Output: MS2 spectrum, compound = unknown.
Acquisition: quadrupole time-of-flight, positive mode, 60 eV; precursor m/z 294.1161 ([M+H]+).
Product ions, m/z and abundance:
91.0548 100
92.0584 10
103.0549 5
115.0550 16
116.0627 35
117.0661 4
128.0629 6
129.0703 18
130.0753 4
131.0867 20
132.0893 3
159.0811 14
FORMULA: C15H19NO3S
SMILES: O=C(c1ccc2c(c1)CCCC2)N1CCS(=O)(=O)CC1
